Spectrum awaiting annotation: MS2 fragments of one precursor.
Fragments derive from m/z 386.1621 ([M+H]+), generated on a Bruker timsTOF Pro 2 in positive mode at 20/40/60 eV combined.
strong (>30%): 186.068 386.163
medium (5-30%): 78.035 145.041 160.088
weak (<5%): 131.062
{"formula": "C22H19N5O2", "smiles": "Cc1ccc(Oc2ccc(NC(=O)c3cnn(-c4ccccn4)c3C)cc2)nc1"}
